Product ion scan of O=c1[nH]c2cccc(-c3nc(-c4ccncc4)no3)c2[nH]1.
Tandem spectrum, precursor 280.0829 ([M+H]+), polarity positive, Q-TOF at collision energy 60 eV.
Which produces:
over 30%: m/z 105.0455 [C6H5N2+] / 121.0405
5 to 30%: m/z 78.0348 [C5H4N+] / 79.0428 [C5H5N+] / 120.0560 [C6H6N3+]
up to 5%: m/z 92.0384 / 93.0452
